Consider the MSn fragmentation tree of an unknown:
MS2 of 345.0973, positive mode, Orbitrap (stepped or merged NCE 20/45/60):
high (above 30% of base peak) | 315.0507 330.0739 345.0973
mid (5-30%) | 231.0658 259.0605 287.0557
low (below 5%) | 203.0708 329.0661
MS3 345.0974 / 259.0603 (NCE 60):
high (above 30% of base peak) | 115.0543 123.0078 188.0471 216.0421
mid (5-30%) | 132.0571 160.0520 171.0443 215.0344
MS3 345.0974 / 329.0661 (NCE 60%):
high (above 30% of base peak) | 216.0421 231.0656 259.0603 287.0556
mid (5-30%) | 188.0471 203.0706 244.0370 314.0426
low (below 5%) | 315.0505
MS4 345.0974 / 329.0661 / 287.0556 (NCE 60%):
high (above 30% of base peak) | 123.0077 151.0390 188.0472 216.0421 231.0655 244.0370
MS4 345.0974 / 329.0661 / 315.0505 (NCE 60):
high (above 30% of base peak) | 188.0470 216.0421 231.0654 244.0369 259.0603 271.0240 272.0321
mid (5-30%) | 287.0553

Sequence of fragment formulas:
C18H17O7+, minus CH4 gives C17H13O7+, minus C2H2O gives C15H11O6+
C18H17O7+, minus CH4 gives C17H13O7+, minus CH2 gives C16H11O7+
ADDUCT: [M+H]+
FORMULA: C18H16O7
NP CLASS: Shikimates and Phenylpropanoids; Flavonoids; Flavonols
SMILES: c1(O)cc(OC)cc2oc(-c3ccc(O)c(OC)c3)c(OC)c(=O)c12
NAME: Pachypodol
REPORTED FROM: Pogostemon cablin, Physalis coztomatl, Melicope viticina, Melicope semecarpifolia, among others
